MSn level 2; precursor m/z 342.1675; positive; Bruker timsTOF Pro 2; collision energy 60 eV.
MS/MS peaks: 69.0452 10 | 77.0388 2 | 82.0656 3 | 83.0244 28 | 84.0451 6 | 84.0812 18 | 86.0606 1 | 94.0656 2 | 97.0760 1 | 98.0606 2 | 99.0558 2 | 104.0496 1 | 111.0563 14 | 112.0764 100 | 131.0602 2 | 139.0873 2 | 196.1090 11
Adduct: [M+H]+
Neutral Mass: 341.1600
Precursor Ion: C16H20N7O2+
Fragments: 196.1090 C9H14N3O2+, 112.0764 C6H10NO+, 111.0563 C5H7N2O+, 84.0812 C5H10N+, 83.0244 C3H3N2O+
Formula: C16H19N7O2
Rdbe: 11
Groups: tertiary amine, benzene ring, morpholine
Smiles: Cc1noc(C2CN(Cc3nnnn3-c3ccccc3)CC(C)O2)n1
